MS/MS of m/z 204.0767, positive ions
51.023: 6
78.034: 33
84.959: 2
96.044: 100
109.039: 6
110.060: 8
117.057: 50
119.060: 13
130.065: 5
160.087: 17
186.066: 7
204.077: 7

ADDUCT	[M+H]+
FORMULA	C10H9N3O2
PRECURSOR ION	C10H10N3O2+
FRAGMENTS	186.066 C10H8N3O+; 160.087 C9H10N3+; 109.039 C5H5N2O+; 78.034 C5H4N+
RDBE	8
SMILES	Cc1c(C(=O)O)cnn1-c1ccccn1
INSTRUMENT	Orbitrap ID-X
COLLISION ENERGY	NCE 45
